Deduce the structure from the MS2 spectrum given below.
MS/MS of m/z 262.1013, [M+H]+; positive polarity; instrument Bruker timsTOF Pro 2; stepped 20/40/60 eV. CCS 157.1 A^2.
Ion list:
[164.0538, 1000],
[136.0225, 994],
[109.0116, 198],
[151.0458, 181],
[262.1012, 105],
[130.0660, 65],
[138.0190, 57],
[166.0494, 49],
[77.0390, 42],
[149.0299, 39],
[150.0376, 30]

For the [M+H]+ case the neutral comes to 262.1013 - 1.0073 = 261.0940 Da.
Within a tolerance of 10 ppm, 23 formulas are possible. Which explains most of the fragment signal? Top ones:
C5H17ClFN7S +0.6 ppm, 92%
C13H15N3OS +1.7 ppm, 96%
C10H16FN3O2S -2.7 ppm, 94%
C11H20NO2PS -4.6 ppm, 94%
C10H13F2N3O3 +5.8 ppm, 53%
Since C13H15N3OS explains more fragment intensity than any rival, it was chosen (+1.7 ppm, RDBE 8).
Interpreting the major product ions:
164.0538 C9H10NS+, loss of C4H6N2O
151.0458 C8H9NS+, loss of C5H7N2O
149.0299 C8H7NS+, loss of C5H9N2O
136.0225 C7H6NS+, loss of C6H10N2O
130.0660 C9H8N+, loss of C4H8N2OS
109.0116 C6H5S+, loss of C7H11N3O
77.0390 C6H5+, loss of C7H11N3OS; phenyl
Note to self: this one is N#CCCNC(=O)CN1CCSc2ccccc21, C13H15N3OS.
